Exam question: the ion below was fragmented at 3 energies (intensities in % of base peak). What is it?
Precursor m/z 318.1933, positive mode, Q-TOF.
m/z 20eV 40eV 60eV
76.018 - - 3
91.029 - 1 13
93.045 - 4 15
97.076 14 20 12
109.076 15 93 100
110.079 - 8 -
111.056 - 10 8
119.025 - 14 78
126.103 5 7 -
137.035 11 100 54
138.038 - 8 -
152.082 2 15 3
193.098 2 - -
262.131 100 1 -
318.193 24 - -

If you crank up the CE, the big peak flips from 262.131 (C12H16N5O2+) to 109.076 (C6H9N2+).
{"adduct": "[M+H]+", "fragments": "262.131 C12H16N5O2+, 152.082 C7H10N3O+, 137.035 C6H5N2O2+, 119.025 C6H3N2O+, 109.076 C6H9N2+, 97.076 C5H9N2+, 93.045 C5H5N2+, 91.029 C5H3N2+", "formula": "C16H23N5O2", "smiles": "Cc1c(CNC(=O)Nc2ccc(OCC(C)C)nc2)cnn1C"}
